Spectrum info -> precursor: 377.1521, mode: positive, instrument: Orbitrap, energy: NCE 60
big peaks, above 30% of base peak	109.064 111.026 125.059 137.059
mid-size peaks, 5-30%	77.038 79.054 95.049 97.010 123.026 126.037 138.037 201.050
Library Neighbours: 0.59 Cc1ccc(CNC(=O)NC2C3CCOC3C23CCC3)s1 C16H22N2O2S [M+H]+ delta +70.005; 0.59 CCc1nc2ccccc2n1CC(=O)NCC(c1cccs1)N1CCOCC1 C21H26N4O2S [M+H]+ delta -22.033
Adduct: [M+H]+
Formula: C19H24N2O4S
Fragments: 138.037 C7H8NS+; 137.059 C8H9O2+; 125.059 C7H9O2+; 111.026 C6H7S+; 109.064 C7H9O+
Diagnostic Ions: 77.038 = phenyl
Smiles: COc1cccc(OCC(=O)NCC(c2cccs2)N2CCOCC2)c1
